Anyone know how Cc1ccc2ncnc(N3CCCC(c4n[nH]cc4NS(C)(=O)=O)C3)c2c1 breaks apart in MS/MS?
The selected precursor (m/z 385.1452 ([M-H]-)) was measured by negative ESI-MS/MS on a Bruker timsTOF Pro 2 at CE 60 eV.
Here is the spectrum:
63.964 621 O2S-
78.986 999 CH3O2S-
107.062 22 C6H7N2-
131.060 37 C8H7N2-
157.076 64
158.071 37
159.010 44
182.072 27
Collision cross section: 189.1
